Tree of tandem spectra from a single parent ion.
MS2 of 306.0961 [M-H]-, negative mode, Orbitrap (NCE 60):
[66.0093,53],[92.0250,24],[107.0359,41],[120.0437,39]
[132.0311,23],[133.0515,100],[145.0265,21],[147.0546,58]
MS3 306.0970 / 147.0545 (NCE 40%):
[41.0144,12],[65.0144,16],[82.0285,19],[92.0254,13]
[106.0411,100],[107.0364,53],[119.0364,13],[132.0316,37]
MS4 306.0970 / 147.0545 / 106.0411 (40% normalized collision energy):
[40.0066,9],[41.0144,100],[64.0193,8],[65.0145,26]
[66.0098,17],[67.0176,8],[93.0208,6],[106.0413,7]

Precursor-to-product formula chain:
C14H11F3N5-, minus C8H6F3 gives C6H5N5-, minus CHN2 gives C5H4N3-
Formula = C14H12F3N5
Smiles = C(Nc1cc(C)nc2ncnn12)c1ccc(C(F)(F)F)cc1
